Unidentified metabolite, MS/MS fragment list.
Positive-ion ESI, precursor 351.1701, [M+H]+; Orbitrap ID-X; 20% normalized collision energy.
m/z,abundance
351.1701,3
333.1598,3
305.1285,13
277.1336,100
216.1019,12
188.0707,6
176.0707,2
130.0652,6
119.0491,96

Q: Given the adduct [M+H]+, what is the neutral mass? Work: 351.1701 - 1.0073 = 350.1628 Da.
With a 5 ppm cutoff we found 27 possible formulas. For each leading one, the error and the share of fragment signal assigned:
C21H22N2O3 -0.6 ppm, 100%
C16H23ClN6O +1.8 ppm, 99%
C15H23N6O2P +2.3 ppm, 99%
C14H19FN8O2 +3.8 ppm, 99%
Coverage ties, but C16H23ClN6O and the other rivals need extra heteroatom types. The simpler C21H22N2O3 is right (-0.6 ppm; RDBE 12).
Subformula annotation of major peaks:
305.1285 C19H17N2O2+, loss of ethanol (C2H6O)
277.1336 C18H17N2O+, loss of C3H6O2 (methyl acetate or propionic acid)
216.1019 C13H14NO2+, loss of C8H9NO
130.0652 C9H8N+, loss of C12H15NO3; indolylmethyl (quinolinium)
119.0491 C8H7O+, loss of C13H16N2O2
Likely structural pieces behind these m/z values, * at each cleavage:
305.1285 *C(=O)C(Cc1c[nH]c2ccccc12)NC(=O)c1ccc(C)cc1
277.1336 *C(Cc1c[nH]c2ccccc12)NC(=O)c1ccc(C)cc1
216.1019 *C(Cc1c[nH]c2ccccc12)C(=O)OCC
130.0652 *Cc1c[nH]c2ccccc12
What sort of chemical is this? Benzoic acids and derivatives
All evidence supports C21H22N2O3 with the connectivity c1(C)ccc(C(=O)NC(Cc2c[nH]c3ccccc23)C(=O)OCC)cc1.
